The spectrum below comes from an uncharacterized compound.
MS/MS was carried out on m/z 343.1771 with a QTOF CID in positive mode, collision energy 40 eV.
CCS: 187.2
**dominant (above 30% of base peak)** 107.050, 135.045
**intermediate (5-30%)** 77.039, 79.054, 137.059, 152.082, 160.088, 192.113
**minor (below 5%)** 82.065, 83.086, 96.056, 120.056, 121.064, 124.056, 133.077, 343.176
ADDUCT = [M+H]+
FORMULA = C18H22N4O3
SMILES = COC1CC(CNC(=O)c2ccoc2C2CC2)N(c2ccncn2)C1
